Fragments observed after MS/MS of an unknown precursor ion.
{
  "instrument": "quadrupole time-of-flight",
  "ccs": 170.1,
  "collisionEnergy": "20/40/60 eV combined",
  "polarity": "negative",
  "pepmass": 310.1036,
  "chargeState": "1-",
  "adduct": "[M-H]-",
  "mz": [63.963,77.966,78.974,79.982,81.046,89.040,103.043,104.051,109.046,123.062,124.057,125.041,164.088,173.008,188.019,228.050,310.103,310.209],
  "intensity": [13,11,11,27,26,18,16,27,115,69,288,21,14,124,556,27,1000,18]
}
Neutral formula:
C14H18FN3O2S
Give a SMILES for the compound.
Cc1cc(F)cc(S(=O)(=O)NC(C)(C)c2cnn(C)c2)c1
